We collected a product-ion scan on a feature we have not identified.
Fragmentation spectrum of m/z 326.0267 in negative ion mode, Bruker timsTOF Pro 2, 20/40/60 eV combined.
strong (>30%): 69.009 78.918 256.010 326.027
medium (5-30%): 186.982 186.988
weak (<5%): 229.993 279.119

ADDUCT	[M-H]-
FORMULA	C11H14BrN5O2
SMILES	CC(C)c1n[nH]c(C(=O)NC(C)c2ncon2)c1Br
NAME	4-bromo-N-[1-(1,2,4-oxadiazol-3-yl)ethyl]-3-(propan-2-yl)-1H-pyrazole-5-carboxamide
